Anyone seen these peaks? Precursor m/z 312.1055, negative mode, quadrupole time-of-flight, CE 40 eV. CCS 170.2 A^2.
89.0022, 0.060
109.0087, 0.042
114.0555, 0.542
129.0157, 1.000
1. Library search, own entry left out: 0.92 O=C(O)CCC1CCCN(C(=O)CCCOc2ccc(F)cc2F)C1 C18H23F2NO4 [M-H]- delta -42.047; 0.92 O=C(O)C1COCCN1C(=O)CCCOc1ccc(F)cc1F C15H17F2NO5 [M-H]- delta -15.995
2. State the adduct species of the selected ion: [M-H]-
3. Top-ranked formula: C15H17F2NO4
4. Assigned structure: Fc1ccc(OCCCC(=O)N2CCCC2C(=O)O)c(F)c1
